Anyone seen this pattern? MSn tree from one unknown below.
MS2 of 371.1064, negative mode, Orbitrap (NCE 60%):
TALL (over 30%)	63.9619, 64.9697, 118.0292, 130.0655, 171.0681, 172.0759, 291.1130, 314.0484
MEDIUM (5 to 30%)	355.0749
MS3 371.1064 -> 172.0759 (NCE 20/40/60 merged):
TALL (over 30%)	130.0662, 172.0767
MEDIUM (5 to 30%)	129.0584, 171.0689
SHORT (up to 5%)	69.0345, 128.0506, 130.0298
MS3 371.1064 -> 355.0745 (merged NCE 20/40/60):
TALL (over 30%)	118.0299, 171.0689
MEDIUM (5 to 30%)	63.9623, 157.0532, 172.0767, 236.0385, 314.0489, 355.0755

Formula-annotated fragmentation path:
C19H19N2O4S- -(C8H9NO3S)-> C11H10NO-
C19H19N2O4S- -(CH4)-> C18H15N2O4S-
1. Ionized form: [M-H]-
2. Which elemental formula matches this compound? C19H20N2O4S
3. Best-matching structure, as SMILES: COc1ccc(CNS(=O)(=O)c2ccc(-c3c(C)noc3C)cc2)cc1
4. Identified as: 4-(3,5-DIMETHYL-1,2-OXAZOL-4-YL)-N-[(4-METHOXYPHENYL)METHYL]BENZENE-1-SULFONAMIDE
